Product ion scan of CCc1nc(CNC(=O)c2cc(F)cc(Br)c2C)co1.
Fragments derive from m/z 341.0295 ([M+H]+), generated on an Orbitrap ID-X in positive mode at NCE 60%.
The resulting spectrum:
above 30% of base peak: 186.955,214.950,108.037
5-30%: 82.065,54.034,55.054,107.029
below 5%: 202.950,126.047
